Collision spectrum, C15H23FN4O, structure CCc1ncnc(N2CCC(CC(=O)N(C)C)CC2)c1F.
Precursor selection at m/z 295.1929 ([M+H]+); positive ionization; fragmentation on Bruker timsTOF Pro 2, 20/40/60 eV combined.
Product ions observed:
• 295.194[100] (C15H24FN4O+)
• 206.109[29] (C11H13FN3+)
• 72.044[23] (C3H6NO+)
• 250.136[12] (C13H17FN3O+)
• 154.123[10] (C9H16NO+)
• 154.078[10] (C7H9FN3+)
• 143.062[5]
• 142.078[4] (C6H9FN3+)
